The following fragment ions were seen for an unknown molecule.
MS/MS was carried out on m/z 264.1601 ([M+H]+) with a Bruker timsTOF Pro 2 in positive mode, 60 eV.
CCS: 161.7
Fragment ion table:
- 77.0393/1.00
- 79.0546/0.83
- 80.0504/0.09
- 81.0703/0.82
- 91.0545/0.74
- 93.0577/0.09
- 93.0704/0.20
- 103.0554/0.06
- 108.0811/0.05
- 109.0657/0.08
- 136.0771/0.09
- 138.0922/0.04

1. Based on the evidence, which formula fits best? C15H21NO3
2. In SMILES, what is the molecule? O=C(O)C1CC12CCN(C(=O)C1CC=CCC1)CC2
